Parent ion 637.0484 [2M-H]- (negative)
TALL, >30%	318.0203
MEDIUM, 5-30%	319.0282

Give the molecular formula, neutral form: C12H14ClNO5S. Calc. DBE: 6. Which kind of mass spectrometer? Bruker timsTOF Pro 2. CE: 20 eV. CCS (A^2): 227.8.
